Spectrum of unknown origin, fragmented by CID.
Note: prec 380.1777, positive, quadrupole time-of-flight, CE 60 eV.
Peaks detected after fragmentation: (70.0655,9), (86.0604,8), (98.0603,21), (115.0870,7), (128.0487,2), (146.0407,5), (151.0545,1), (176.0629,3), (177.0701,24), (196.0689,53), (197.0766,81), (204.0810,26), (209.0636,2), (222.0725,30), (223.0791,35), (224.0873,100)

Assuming [M+H]+, subtracting the adduct gives 380.1777 - 1.0073 = 379.1704 Da for the neutral.
Exam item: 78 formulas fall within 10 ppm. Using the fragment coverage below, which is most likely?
C13H24F2N7O2P +1.9 ppm, 90%
C22H22FN3O2 +2.2 ppm, 100%
C15H30N3O4PS +2.5 ppm, 93%
Assigned: C22H22FN3O2; ppm error +2.2; rings + double bonds 13.
Fragment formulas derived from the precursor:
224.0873 C15H11FN+, loss of C7H12N2O2
223.0791 C15H10FN+, loss of C7H13N2O2
222.0725 C15H9FN+, loss of C7H14N2O2
204.0810 C15H10N+, loss of C7H13FN2O2
177.0701 C14H9+, loss of C8H14FN3O2
98.0603 C5H8NO+, loss of C17H15FN2O
70.0655 C4H8N+, loss of C18H15FN2O2; pyrrolinium (proline/pyrrolidine immonium)
Likely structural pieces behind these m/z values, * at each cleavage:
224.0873 *Cc1c(-c2ccc(F)cc2)[nH]c2ccccc12
223.0791 *Cc1c(-c2ccc(F)cc2)[nH]c2ccccc12
222.0725 *Cc1c(-c2ccc(F)cc2)[nH]c2ccccc12
204.0810 *Cc1c(-c2ccc(*)cc2)[nH]c2ccccc12
In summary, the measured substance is NC(=O)C1CCN(C(=O)CCc2c(-c3ccc(F)cc3)[nH]c3ccccc23)C1, of composition C22H22FN3O2.
